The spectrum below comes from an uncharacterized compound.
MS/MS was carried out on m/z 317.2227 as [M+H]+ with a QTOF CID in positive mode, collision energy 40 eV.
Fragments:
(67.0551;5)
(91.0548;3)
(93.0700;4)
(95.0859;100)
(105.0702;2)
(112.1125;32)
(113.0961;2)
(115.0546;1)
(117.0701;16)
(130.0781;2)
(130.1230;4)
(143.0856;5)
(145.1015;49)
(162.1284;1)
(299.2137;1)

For [M+H]+ the neutral molecule weighs 317.2227 - 1.0073 = 316.2154.
formula_candidates=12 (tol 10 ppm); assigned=C19H28N2O2; error=+1.1 ppm; rdbe=7
Fragment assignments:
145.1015 C11H13+, loss of C8H16N2O2
143.0856 C11H11+, loss of C8H18N2O2
117.0701 C9H9+, loss of C10H20N2O2
112.1125 C7H14N+, loss of C12H15NO2
95.0859 C7H11+, loss of C12H18N2O2
93.0700 C7H9+, loss of C12H20N2O2
67.0551 C5H7+, loss of C14H22N2O2
Fragmentation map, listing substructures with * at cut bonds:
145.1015 *CCC1Cc2ccccc2C1
143.0856 *CCC1Cc2ccccc2C1
117.0701 *C1Cc2ccccc2C1
112.1125 *NCC1CCCC(*)C1
Result: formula C19H28N2O2, SMILES O=C(NCCC1Cc2ccccc2C1)NCC1CCCC(O)C1
Why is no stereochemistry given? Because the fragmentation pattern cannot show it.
